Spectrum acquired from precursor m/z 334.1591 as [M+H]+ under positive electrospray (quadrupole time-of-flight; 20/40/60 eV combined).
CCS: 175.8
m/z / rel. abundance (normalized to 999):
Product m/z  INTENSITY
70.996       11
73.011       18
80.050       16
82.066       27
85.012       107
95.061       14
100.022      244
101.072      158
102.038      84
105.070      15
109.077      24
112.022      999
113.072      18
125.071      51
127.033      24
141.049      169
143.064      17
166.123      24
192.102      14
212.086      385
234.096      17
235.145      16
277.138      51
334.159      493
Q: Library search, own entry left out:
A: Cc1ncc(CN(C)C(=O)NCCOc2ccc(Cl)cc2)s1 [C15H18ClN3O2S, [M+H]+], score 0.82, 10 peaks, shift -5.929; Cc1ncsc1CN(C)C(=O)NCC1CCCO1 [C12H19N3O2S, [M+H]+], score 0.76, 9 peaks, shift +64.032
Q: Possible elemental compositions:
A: C12H26F2NO5P (+0.5 ppm), C17H23N3O2S (+2.2 ppm), C11H23ClF3N5O (-7.5 ppm), C22H23NS (-9.9 ppm); 47 CHNOPSFCl formulas within 10 ppm
Q: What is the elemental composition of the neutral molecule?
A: C17H23N3O2S
Q: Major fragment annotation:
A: 212.086 C9H14N3OS+, 112.022 C5H6NS+, 100.022 C4H6NS+
Q: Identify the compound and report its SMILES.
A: Cc1cccc(C)c1OCCNC(=O)N(C)Cc1scnc1C
Q: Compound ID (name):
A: 1-[2-(2,6-dimethylphenoxy)ethyl]-3-methyl-3-[(4-methyl-1,3-thiazol-5-yl)methyl]urea
